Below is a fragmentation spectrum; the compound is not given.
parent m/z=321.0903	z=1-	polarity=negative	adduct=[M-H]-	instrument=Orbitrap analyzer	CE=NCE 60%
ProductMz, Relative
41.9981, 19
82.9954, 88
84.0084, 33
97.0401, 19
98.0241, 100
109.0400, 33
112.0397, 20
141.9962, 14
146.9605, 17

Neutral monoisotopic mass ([M-H]-): 321.0903 + 1.0073 = 322.0976 Da
Formula: C15H18N2O4S, -3.6 ppm, RDBE 8 (one of 34 candidates at 5 ppm).
Main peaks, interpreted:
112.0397 C5H6NO2-, loss of C10H11NO2S
109.0400 C5H5N2O-, loss of C10H12O3S
98.0241 C4H4NO2-, loss of C11H13NO2S
84.0084 C3H2NO2-, loss of C12H15NO2S
82.9954 C4H3S-, loss of C11H14N2O4
Final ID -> O=C(CN1C(=O)CCC1=O)NC1(c2cccs2)CCOCC1 | C15H18N2O4S
